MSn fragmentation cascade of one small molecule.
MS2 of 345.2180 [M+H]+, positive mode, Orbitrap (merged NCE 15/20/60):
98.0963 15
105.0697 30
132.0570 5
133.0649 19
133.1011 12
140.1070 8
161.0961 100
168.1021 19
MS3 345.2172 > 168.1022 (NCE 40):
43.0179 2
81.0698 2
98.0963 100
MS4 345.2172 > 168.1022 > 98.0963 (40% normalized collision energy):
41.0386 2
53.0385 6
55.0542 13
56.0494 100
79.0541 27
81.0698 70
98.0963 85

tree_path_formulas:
C20H29N2O3+ -(C11H15NO)-> C9H14NO2+ -(C3H2O2)-> C6H12N+
- Empirical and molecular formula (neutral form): C20H28N2O3
- What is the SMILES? C1CCCC(NC(C)=O)(C(=O)NC2CCOc3c(CC)cccc32)C1
- Assigned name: 1-acetamido-N-(8-ethyl-3,4-dihydro-2H-1-benzopyran-4-yl)cyclohexane-1-carboxamide
